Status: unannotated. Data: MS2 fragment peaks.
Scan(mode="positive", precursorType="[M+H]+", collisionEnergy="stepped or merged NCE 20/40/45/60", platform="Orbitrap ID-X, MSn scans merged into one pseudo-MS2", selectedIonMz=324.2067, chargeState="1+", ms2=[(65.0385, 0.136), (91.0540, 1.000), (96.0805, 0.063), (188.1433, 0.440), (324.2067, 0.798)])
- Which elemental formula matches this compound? C20H25N3O
- Annotated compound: 2-[(1-benzylpiperidin-4-yl)methyl]-6-cyclopropyl-2,3-dihydropyridazin-3-one
- Compound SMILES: O=c1ccc(C2CC2)nn1CC1CCN(Cc2ccccc2)CC1
